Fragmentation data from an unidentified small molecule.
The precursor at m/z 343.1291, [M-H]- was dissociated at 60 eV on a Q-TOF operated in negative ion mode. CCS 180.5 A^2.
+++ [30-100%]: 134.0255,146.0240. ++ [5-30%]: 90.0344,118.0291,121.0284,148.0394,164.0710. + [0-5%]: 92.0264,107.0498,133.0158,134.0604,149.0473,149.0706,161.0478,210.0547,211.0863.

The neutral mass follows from [M-H]- as 343.1291 + 1.0073 = 344.1364 Da.
Mass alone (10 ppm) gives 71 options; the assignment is C18H20N2O5, error -2.5 ppm, RDBE 10.
Fragment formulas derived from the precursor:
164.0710 C9H10NO2-, loss of C9H9NO3
146.0240 C8H4NO2-, loss of C10H15NO3
134.0255 C7H4NO2-, loss of C11H15NO3
121.0284 C7H5O2-, loss of C11H14N2O3
90.0344 C6H4N-, loss of C12H15NO5
Bond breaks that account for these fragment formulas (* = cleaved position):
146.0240 *C(=O)c1ccc(C(*)=O)c(C)n1
134.0255 *c1ccc(C(=O)O)c(C)n1
90.0344 *c1ccc(*)c(C)n1
Spectrum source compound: COc1ccc(CN(C)C(=O)c2ccc(C(=O)O)c(C)n2)c(OC)c1, C18H20N2O5.
